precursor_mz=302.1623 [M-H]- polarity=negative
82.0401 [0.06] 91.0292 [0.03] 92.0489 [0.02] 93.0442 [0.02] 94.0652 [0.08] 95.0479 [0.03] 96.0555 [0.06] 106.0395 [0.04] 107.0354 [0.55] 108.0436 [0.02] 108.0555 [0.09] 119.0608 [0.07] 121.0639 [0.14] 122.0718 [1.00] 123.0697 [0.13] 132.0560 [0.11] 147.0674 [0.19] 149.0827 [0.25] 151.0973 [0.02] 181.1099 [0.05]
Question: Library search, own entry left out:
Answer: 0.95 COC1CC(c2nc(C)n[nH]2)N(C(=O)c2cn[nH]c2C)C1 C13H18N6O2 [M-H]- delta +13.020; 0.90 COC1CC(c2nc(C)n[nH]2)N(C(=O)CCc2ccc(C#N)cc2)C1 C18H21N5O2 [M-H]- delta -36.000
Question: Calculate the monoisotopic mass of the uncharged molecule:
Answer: 303.1695
Question: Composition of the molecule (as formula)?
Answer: C15H21N5O2
Question: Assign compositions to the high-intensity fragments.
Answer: 149.0827 C7H9N4-, 122.0718 C6H8N3-, 107.0354 C4H3N4-
Question: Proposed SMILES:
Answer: COC1CC(c2nc(C)n[nH]2)N(C(=O)c2[nH]c(C)cc2C)C1
Question: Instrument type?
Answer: Bruker timsTOF Pro 2
Question: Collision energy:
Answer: 60 eV
Question: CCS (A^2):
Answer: 175.5
